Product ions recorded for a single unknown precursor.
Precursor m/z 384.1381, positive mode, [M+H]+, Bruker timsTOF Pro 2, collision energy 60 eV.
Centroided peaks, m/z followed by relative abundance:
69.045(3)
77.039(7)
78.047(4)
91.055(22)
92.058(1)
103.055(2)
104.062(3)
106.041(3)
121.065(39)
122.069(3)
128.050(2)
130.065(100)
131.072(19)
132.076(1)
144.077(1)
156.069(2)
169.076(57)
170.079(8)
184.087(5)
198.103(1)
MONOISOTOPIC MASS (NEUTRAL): 383.1304
Write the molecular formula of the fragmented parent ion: C20H22N3O3S+
What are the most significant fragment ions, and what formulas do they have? 169.076 C11H9N2+; 130.065 C9H8N+; 121.065 C8H9O+; 91.055 C7H7+; 77.039 C6H5+
Peak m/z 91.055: C7H7+
Neutral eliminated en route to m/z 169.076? C9H13NO3S
Any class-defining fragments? 91.055 = benzyl/tropylium; 77.039 = phenyl
Determine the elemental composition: C20H21N3O3S
Sum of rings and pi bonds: 12
Groups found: methoxy, aniline nitrogen, sulfonamide, benzene ring, imidazole
Structure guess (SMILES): COc1cccc(CS(=O)(=O)N2CC(n3ccnc3)Cc3ccccc32)c1
